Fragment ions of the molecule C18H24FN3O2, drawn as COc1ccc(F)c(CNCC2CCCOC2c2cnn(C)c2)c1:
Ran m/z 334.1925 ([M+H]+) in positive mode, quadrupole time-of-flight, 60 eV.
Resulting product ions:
strong [> 30 %] | 109.045,139.056
medium [5–30 %] | 83.029,91.054,94.065,95.060,96.037,121.076,122.083,124.032,167.119
weak [≤ 5 %] | 80.049,83.061,93.057,95.029,106.065,107.061,133.077
